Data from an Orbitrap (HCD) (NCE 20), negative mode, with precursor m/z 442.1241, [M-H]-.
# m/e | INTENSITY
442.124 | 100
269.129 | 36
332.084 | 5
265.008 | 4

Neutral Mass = 443.1315
Candidate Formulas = C22H22FN3O4S (-0.3 ppm), C24H23ClFNO4 (+3.2 ppm), C24H24Cl2FN3 (-4.0 ppm); 122 CHNOPSFCl formulas within 5 ppm
Formula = C22H22FN3O4S
Fragments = 269.129 C16H17N2O2-
Smiles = COc1ccc(CN(C(=O)c2cc(S(=O)(=O)Nc3ccccc3F)c[nH]2)C2CC2)cc1
